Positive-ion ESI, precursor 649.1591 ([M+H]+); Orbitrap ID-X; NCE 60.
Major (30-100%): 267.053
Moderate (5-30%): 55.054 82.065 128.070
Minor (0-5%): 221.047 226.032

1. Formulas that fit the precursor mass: C29H34Cl2N6O3S2 (+1.1 ppm), C23H27ClF6N6O7 (-2.4 ppm), C23H32F3N2O14P (-3.9 ppm), C24H32Cl2FN8O6P (-3.9 ppm), C36H31ClF2O5S (-4.7 ppm); 624 CHNOPSFCl formulas within 5 ppm
2. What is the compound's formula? C29H34Cl2N6O3S2
3. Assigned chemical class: Organoheterocyclic compounds > Diazinanes > Piperazines
4. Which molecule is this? Avatrombopag
5. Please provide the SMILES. O=C(Nc1nc(-c2cc(Cl)cs2)c(N2CCN(C3CCCCC3)CC2)s1)c1cnc(N2CCC(C(=O)O)CC2)c(Cl)c1
